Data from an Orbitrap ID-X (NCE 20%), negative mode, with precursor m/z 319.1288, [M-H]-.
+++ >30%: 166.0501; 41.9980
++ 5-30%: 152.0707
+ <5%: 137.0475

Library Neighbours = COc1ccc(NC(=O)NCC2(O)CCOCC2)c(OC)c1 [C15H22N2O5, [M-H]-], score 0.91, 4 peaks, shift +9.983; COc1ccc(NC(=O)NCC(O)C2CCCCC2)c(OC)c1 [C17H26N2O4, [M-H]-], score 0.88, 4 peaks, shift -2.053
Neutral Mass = 320.1372
Candidate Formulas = C16H20N2O5 (-3.6 ppm), C20H20N2S (+4.2 ppm), C15H26FO2PS (-4.5 ppm), C11H24Cl2F2N4 (+4.6 ppm); 23 CHNOPSFCl formulas within 5 ppm
Formula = C16H20N2O5
Rdbe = 8
Smiles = COc1cccc(NC(=O)NCC(C)(O)c2ccco2)c1OC
